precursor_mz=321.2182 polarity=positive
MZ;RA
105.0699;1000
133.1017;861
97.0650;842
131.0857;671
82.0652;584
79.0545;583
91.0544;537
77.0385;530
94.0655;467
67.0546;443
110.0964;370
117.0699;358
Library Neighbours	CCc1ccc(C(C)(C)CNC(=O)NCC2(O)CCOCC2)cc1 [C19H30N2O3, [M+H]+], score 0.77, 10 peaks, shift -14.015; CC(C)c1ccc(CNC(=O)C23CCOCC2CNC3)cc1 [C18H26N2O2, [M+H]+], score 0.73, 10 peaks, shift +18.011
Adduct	[M+H]+
Formula	C18H28N2O3
Fragments	133.1017 C10H13+, 131.0857 C10H11+, 105.0699 C8H9+, 97.0650 C6H9O+, 82.0652 C5H8N+
Smiles	Cc1cccc(C)c1CCNC(=O)N(C)CC1(O)CCOCC1
Instrument	Bruker timsTOF Pro 2
Collision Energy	60 eV
Ccs	174.3
